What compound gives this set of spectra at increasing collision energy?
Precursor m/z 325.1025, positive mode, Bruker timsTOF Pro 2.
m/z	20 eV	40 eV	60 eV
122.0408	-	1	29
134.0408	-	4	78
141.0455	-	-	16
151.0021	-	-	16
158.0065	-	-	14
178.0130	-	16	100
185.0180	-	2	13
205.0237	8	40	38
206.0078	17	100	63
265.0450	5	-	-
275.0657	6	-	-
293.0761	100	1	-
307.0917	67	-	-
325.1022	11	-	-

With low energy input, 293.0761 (C14H14FN2O2S+) is the prominent product ion; with high energy input, 178.0130 (C9H5FNS+) is.
Adduct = [M+H]+
Formula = C15H17FN2O3S
Smiles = COCCC(CO)NC(=O)c1csc(-c2ccccc2F)n1
Name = 2-(2-fluorophenyl)-N-(1-hydroxy-4-methoxybutan-2-yl)-1,3-thiazole-4-carboxamide
